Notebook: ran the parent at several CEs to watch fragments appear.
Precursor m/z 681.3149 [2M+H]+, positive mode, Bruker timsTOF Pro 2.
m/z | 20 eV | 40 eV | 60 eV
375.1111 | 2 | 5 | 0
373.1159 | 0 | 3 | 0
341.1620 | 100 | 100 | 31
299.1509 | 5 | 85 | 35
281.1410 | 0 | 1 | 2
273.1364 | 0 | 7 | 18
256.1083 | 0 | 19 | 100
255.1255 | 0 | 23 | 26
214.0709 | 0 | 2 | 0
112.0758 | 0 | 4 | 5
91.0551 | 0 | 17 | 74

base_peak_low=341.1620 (C18H21N4O3+); base_peak_high=256.1083 (C14H14N3O2+)
Question: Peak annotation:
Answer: 341.1620 C18H21N4O3+; 299.1509 C16H19N4O2+; 273.1364 C14H17N4O2+; 256.1083 C14H14N3O2+; 255.1255 C14H15N4O+; 91.0551 C7H7+
Question: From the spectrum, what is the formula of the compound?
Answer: C18H20N4O3
Question: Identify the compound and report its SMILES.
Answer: C1C(=O)NCCN(C(=O)c2ccc(=O)n(Cc3ccccc3)n2)C1C
